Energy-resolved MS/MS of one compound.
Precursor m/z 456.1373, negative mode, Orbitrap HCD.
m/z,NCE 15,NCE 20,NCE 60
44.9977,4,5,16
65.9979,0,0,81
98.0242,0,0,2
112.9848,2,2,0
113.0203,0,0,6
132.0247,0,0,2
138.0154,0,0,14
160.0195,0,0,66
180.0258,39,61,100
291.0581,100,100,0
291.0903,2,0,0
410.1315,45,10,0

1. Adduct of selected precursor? [M+HCOO]-
2. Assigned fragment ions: 410.1315 C22H18F2N3O3-, 291.0581 C14H9F2N2O3-, 65.9979 C3NO-
3. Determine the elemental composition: C22H19F2N3O3
4. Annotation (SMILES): Cc1ccc(N2CC(C(=O)NCc3cc(-c4ccc(F)cc4F)on3)CC2=O)cc1
